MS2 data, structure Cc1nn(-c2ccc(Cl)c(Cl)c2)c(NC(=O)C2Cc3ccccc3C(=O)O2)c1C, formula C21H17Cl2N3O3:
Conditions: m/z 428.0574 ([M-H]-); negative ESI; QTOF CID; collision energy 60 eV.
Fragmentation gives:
LESS ABUNDANT, 5–30 %:
101.0384 [C8H5-], 155.0593, 191.0372, 252.9955, 254.0261
ABUNDANT, > 30 %:
159.9733, 160.9563, 182.0719
